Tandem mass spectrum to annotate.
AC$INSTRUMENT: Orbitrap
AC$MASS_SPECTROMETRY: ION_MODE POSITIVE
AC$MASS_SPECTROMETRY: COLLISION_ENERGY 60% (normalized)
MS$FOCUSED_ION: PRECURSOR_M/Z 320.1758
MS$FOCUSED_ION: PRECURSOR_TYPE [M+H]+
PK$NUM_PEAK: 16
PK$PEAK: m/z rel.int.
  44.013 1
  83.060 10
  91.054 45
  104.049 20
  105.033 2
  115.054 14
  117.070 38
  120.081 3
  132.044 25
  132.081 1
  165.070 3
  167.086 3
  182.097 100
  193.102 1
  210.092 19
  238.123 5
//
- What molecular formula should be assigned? C20H21N3O
- Which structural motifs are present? amide, benzene ring, imidazole
- Enter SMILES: Cc1nccn1CCC(C(N)=O)(c1ccccc1)c1ccccc1
- Identified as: Imidafenacin
